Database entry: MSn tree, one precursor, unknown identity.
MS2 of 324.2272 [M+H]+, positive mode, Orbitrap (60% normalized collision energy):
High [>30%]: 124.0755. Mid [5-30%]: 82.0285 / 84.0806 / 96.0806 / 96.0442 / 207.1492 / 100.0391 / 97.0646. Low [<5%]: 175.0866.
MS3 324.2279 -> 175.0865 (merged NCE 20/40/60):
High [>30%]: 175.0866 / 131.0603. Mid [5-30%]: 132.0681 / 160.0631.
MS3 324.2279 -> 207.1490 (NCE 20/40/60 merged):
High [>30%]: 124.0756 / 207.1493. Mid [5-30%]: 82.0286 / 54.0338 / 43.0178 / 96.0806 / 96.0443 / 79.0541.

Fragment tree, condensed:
C17H30N3O3+ -(C7H19NO2)-> C10H11N2O+
C17H30N3O3+ -(C5H11NO2)-> C12H19N2O+
{"formula": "C17H29N3O3", "smiles": "CC(C)c1ocnc1CN1CCC(NC(=O)OC(C)(C)C)CC1"}
